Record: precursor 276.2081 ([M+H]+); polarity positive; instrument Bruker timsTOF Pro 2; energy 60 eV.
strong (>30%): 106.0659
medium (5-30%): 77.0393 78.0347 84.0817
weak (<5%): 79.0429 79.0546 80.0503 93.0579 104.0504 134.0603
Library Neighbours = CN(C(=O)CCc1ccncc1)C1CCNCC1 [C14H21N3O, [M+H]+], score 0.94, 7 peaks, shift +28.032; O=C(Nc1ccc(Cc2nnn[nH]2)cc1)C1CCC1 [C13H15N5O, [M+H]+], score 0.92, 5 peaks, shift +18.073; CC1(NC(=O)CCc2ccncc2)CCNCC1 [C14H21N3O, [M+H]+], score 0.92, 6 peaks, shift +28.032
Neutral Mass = 275.1998
Formula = C16H25N3O
Diagnostic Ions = 84.0817 = tetrahydropyridinium (piperidine type)
Groups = amide, secondary amine, pyridine, piperidine
Smiles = CCCN(C(=O)CCc1ccncc1)C1CCNCC1
